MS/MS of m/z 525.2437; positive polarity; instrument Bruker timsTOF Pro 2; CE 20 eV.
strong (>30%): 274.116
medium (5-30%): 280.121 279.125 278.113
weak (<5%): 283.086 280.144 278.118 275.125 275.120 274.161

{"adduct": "[2M+Na]+", "formula": "C12H17N3O3"}
